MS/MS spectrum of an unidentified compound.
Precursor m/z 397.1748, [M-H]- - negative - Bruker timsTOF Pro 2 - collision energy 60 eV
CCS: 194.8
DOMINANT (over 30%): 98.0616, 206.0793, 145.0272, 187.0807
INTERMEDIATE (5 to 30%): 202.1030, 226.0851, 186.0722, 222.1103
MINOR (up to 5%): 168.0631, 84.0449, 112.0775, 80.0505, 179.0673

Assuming [M-H]-, subtracting the adduct gives 397.1748 + 1.0073 = 398.1821 Da for the neutral.
Mass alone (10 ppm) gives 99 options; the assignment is C20H25F3N2O3, error +0.9 ppm, RDBE 8.
How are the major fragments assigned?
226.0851 C12H11F3N-, loss of C8H13NO3
222.1103 C13H14F2N-, loss of C7H10FNO3
202.1030 C13H13FN-, loss of C7H11F2NO3
187.0807 C12H10FN-, loss of C8H14F2NO3
168.0631 C9H8F2N-, loss of C11H16FNO3
145.0272 C7H4F3-, loss of C13H20N2O3
98.0616 C5H8NO-, loss of C15H16F3NO2
84.0449 C4H6NO-, loss of C16H18F3NO2
Possible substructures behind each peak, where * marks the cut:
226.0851 *C1CCCN(*)C1c1ccc(C(F)(F)F)cc1
145.0272 *c1ccc(C(F)(F)F)cc1
98.0616 *NC(=O)C1(*)CCC1
What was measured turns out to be CN1CCCC(CNC(=O)C2(C(=O)O)CCC2)C1c1ccc(C(F)(F)F)cc1, i.e. C20H25F3N2O3.
